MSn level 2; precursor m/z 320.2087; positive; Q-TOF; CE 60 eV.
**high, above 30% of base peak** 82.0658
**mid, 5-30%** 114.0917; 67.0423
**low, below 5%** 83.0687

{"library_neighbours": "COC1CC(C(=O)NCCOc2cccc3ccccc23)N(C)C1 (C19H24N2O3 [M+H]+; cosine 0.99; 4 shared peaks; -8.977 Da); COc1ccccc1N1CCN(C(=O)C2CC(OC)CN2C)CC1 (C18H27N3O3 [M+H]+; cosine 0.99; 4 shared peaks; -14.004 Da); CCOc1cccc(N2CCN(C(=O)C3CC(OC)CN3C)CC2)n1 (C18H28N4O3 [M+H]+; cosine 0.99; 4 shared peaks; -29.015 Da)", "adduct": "[M+H]+", "candidate_formulas": "C13H26FN5O3 (-1.7 ppm), C16H25N5O2 (+1.9 ppm), C13H29N5O2S (-8.7 ppm), C11H23F2N9 (-9.5 ppm); 11 CHNOPSFCl formulas within 10 ppm", "formula": "C16H25N5O2", "precursor_ion": "C16H26N5O2+", "fragments": "114.0917 C6H12NO+; 82.0658 C5H8N+; 67.0423 C4H5N+", "rdbe": "7", "name": "4-{4-[(2S,4S)-4-methoxy-1-methylpyrrolidine-2-carbonyl]piperazin-1-yl}-2-methylpyrimidine", "smiles": "COC1CC(C(=O)N2CCN(c3ccnc(C)n3)CC2)N(C)C1"}
